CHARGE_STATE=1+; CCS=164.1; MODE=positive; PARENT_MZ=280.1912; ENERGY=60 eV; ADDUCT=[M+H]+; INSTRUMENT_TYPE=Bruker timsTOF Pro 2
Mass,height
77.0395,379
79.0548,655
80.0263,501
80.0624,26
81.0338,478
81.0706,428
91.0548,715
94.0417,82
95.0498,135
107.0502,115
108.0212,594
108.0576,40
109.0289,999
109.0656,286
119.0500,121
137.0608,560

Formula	C16H25NO3
Name	6,6-dimethyl-1-(2-propylfuran-3-carbonyl)azepan-4-ol
Smiles	CCCc1occc1C(=O)N1CCC(O)CC(C)(C)C1
